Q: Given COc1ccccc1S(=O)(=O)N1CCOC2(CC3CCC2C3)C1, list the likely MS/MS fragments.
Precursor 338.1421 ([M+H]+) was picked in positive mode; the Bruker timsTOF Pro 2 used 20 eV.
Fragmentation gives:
167.131 <100>; 107.086 <29>; 338.143 <24>; 166.123 <22>; 232.064 <12>; 79.055 <8>; 138.092 <6>; 214.054 <5>; 182.118 <3>; 171.012 <3>; 136.113 <2>
CCS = 171.5
